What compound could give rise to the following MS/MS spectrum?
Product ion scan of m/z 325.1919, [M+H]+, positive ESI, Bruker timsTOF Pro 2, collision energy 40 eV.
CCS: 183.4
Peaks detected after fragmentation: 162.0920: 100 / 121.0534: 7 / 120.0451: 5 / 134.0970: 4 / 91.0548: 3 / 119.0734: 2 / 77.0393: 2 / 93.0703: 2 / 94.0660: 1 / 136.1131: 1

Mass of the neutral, [M+H]+ basis: 325.1919 - 1.0073 = 324.1846 Da
28 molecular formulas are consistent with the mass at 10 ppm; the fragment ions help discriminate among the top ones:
C17H25FN2O3 -0.9 ppm, 100%
C20H24N2O2 +2.6 ppm, 100%
C15H25ClN6 +5.2 ppm, 100%
C13H21FN8O +7.4 ppm, 100%
C17H28N2O2S -7.8 ppm, 100%
Product-ion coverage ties C20H24N2O2 with C15H25ClN6; formula assigned as C20H24N2O2 (+2.6 ppm, RDBE 10).
Main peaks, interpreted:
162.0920 C10H12NO+, loss of C10H13NO
134.0970 C9H12N+, loss of C11H13NO2
121.0534 C7H7NO+, loss of C13H18NO
120.0451 C7H6NO+, loss of C13H19NO
Bond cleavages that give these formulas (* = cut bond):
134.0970 *c1cc(C)n(C2CC2)c1C
121.0534 *C(=O)c1cc(C)n(*)c1C
120.0451 *C(=O)c1cc(C)n(*)c1C
Match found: C20H24N2O2 / O=C(NC1(c2cccc(OC)c2)CC1)c1cc(C)n(C2CC2)c1C
